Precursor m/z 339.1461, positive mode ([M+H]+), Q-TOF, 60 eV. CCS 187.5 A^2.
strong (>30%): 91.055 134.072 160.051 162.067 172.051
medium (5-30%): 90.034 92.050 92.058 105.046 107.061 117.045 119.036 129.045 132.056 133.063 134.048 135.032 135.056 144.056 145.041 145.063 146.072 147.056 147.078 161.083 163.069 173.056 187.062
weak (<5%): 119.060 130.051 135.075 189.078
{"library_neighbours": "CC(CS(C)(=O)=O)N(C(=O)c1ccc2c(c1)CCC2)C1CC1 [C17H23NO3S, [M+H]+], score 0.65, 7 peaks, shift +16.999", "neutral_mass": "338.1379", "formula": "C18H18N4O3", "diagnostic_ions": "91.055 = benzyl/tropylium", "groups": "methoxy; aniline nitrogen; carbamate; benzene ring", "smiles": "COC(=O)Nc1cccc(NCc2noc(Cc3ccccc3)n2)c1"}
